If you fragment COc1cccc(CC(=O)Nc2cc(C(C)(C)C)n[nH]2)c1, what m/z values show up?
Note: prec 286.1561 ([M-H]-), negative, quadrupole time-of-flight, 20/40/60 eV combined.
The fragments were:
**tall, above 30% of base peak** 106.043 [C5H4N3-]; 164.083 [C8H10N3O-]; 286.157 [C16H20N3O2-]
**medium, 5-30%** 121.066 [C8H9O-]; 132.022; 138.104 [C7H12N3-]; 147.045 [C9H7O2-]; 148.052 [C7H6N3O-]; 149.060 [C9H9O2-]
CCS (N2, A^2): 178.2
